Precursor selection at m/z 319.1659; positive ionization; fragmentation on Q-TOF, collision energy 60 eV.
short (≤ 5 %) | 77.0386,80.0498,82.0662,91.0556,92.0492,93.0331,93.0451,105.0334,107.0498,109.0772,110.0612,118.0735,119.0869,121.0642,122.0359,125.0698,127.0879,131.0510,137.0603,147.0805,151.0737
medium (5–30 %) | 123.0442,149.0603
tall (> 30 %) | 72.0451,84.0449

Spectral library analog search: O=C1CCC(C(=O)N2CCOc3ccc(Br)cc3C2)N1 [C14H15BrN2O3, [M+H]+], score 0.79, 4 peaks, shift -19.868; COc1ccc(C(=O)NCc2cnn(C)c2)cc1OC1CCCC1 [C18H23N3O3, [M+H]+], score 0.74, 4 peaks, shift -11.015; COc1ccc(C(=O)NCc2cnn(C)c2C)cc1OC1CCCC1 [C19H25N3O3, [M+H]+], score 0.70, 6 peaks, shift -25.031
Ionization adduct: [M+H]+
Anyone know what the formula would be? C17H22N2O4
Best-matching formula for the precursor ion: C17H23N2O4+
Main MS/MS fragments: 149.0603 C9H9O2+; 123.0442 C7H7O2+; 121.0642 C8H9O+; 84.0449 C4H6NO+; 72.0451 C3H6NO+
Elucidated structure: CC1(C)Cc2cccc(OCCNC(=O)C3CCC(=O)N3)c2O1
Record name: N-{2-[(2,2-dimethyl-2,3-dihydro-1-benzofuran-7-yl)oxy]ethyl}-5-oxopyrrolidine-2-carboxamide
